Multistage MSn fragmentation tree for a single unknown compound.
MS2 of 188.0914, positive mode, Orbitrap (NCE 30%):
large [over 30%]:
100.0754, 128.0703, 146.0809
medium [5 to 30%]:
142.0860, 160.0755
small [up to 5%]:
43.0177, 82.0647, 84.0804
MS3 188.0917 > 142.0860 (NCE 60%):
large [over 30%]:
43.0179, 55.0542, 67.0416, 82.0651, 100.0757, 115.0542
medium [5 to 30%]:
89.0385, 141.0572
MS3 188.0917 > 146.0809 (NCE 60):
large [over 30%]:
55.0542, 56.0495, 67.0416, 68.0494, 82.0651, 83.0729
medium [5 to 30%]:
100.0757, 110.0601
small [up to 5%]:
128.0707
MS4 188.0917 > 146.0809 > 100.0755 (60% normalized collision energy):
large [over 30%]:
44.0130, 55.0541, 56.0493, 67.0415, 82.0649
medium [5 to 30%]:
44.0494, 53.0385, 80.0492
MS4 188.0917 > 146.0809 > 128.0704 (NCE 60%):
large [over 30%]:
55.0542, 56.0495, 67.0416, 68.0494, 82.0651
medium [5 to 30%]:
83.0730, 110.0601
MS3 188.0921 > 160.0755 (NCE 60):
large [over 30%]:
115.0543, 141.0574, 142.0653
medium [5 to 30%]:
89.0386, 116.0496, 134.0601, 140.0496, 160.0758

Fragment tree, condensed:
C8H14NO4+ -(CH2O2)-> C7H12NO2+
C8H14NO4+ -(C2H2O)-> C6H12NO3+ -(CH2O2)-> C5H10NO+
C8H14NO4+ -(C2H2O)-> C6H12NO3+ -(H2O)-> C6H10NO2+
What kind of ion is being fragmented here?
[M+H]+
Empirical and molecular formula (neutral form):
C8H13NO4
Top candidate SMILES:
CC(=O)N1CCCC(O)(C(=O)O)C1
